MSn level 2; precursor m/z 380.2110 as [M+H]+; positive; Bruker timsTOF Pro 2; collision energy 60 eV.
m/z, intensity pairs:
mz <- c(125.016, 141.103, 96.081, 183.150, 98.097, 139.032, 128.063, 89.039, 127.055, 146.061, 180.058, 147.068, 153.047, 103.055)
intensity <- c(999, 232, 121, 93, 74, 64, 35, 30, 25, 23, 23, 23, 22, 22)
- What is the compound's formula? C20H30ClN3O2
- Structure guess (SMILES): N1(C(C)C)CCCC(CNC(=O)N2CCC(O)C2c2ccc(Cl)cc2)C1
